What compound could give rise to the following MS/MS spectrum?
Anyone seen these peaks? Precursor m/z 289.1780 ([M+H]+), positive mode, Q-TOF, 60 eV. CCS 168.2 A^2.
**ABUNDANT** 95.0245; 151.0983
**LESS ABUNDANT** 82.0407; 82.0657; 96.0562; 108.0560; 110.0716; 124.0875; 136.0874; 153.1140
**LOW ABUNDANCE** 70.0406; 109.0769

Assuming [M+H]+, what neutral mass results? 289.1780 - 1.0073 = 288.1707 Da.
15 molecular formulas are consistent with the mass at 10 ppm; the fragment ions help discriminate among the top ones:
C11H21FN6O2 -1.0 ppm, 100%
C12H25N4O2P -2.7 ppm, 100%
C14H20N6O +3.0 ppm, 100%
C11H24N6OS -8.7 ppm, 100%
Candidate C14H20N6O preferred (+3.0 ppm, RDBE 8); candidates such as C11H21FN6O2 achieve the same coverage only with more heteroatom kinds.
Given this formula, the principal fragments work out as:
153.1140 C7H13N4+, loss of C7H8N2O
151.0983 C7H11N4+, loss of C7H10N2O
136.0874 C7H10N3+, loss of C7H11N3O
110.0716 C5H8N3+, loss of C9H13N3O
108.0560 C5H6N3+, loss of C9H15N3O
95.0245 C4H3N2O+, loss of C10H18N4
82.0657 C5H8N+, loss of C9H13N5O
The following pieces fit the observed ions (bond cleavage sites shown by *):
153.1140 *N1CCC(c2nncn2*)CC1
151.0983 *N1CCC(c2nncn2*)CC1
110.0716 *c1nncn1C(C)C
108.0560 *c1nncn1C(C)C
Match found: C14H20N6O / CC(C)n1cnnc1C1CCN(C(=O)c2cn[nH]c2)CC1
